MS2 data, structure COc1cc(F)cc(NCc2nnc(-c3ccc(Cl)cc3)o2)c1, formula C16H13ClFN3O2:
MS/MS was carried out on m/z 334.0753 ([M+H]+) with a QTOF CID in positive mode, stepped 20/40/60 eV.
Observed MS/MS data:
peaks = [(95.0297, 3, "C6H4F+"), (96.0375, 3, "C6H5F+"), (110.0168, 2), (111.0001, 10, "C6H4Cl+"), (111.0484, 6, "C6H6FN+"), (126.0480, 13), (138.0111, 3), (138.0356, 3, "C7H5FNO+"), (138.9961, 11), (139.0433, 7), (154.0667, 100, "C8H9FNO+"), (181.0168, 32, "C8H6ClN2O+")]
CCS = 181.7
